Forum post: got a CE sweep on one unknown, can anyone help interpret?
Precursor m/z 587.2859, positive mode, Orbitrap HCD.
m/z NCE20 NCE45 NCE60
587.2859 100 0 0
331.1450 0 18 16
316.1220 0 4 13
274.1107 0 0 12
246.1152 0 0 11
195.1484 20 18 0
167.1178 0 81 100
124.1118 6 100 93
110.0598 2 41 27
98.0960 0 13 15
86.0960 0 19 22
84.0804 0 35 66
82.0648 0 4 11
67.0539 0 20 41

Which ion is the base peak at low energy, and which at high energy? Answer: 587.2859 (C33H39N4O6+) and 167.1178 (C9H15N2O+), respectively.
{"adduct": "[M+H]+", "fragments": "331.1450 C21H19N2O2+, 316.1220 C20H16N2O2+, 274.1107 C18H14N2O+, 246.1152 C17H14N2+, 195.1484 C11H19N2O+, 167.1178 C9H15N2O+, 124.1118 C8H14N+, 110.0598 C6H8NO+", "formula": "C33H38N4O6", "smiles": "CCc1c2c(nc3ccc(OC(=O)N4CCC(N5CCCCC5)CC4)cc13)-c1cc3c(c(=O)n1C2)COC(=O)C3(O)CC", "name": "irinotecan"}
